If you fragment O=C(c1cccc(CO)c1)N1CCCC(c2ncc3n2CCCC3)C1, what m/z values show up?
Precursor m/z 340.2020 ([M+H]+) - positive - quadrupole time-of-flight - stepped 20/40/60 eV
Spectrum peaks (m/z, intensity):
# intense [30-100%]
135.0448 [C8H7O2+], 340.2032 [C20H26N3O2+]
# moderate [5-30%]
89.0392 [C7H5+], 107.0498 [C7H7O+], 189.1391 [C12H17N2+]
# faint [0-5%]
204.1502 [C12H18N3+], 322.1919 [C20H24N3O+]
Collision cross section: 186.4
